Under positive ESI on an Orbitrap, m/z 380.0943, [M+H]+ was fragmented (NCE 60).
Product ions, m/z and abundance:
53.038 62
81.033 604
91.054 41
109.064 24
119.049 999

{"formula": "C21H17NO4S", "precursor_ion": "C21H18NO4S+", "fragments": "119.049 C8H7O+; 91.054 C7H7+; 81.033 C5H5O+; 53.038 C4H5+", "smiles": "Cc1ccc(C(O)=C2C(=O)C(=O)N(Cc3ccco3)C2c2cccs2)cc1"}
